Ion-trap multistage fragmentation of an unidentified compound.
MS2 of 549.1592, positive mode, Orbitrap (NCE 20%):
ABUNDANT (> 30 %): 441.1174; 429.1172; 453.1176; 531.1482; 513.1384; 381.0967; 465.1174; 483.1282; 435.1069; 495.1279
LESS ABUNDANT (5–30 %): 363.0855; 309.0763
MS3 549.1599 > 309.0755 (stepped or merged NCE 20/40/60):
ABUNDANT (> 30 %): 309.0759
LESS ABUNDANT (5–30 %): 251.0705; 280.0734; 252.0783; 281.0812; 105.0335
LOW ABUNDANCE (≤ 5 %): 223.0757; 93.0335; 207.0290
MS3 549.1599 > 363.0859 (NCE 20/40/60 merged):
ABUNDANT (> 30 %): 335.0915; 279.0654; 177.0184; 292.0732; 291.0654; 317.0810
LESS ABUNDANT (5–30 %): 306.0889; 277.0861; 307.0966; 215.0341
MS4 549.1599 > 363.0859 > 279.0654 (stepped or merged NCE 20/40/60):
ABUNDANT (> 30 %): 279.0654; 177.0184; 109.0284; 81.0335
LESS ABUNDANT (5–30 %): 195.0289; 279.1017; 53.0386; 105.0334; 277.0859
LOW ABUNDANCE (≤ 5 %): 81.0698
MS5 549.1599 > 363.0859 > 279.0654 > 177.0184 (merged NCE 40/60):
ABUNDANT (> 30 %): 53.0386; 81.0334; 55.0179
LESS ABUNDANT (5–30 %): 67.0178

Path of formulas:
C26H29O13+ -(C8H16O8)-> C18H13O5+
C26H29O13+ -(C5H14O7)-> C21H15O6+ -(C4H4O2)-> C17H11O4+
Q: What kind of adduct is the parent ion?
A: [M+H]+
Q: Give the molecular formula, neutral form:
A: C26H28O13
Q: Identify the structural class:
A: Flavonoids / Flavonoid glycosides
Q: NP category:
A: Shikimates and Phenylpropanoids / Flavonoids / Flavones
Q: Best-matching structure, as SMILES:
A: o1c(-c2ccccc2)cc(=O)c2c(O)c(C3OC(CO)C(O)C(O)C3O)c(O)c(C3OCC(O)C(O)C3O)c12
Q: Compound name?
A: Chrysin 6-C-glucoside 8-C-arabinoside
Q: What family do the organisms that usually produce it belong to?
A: Lamiaceae
